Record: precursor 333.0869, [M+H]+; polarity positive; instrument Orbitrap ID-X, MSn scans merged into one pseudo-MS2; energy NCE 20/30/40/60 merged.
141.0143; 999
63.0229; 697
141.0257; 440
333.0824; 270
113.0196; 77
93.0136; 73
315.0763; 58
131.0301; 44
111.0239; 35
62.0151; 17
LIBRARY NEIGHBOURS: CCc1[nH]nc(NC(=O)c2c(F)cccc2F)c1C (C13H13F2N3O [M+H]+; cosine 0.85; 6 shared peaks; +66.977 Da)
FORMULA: C17H14F2N2OS
SMILES: CC1CCc2sc(NC(=O)c3c(F)cccc3F)c(C#N)c2C1
